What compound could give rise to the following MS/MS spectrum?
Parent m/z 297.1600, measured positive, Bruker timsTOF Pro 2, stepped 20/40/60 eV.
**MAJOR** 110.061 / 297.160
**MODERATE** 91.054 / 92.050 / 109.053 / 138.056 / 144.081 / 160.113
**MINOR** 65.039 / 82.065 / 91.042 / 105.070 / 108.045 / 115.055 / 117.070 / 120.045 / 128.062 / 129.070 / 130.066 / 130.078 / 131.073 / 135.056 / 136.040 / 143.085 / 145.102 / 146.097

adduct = [M+H]+
formula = C18H20N2O2
smiles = Cc1cc(C(=O)N2Cc3ccccc3C(C)(C)C2)cc(O)n1
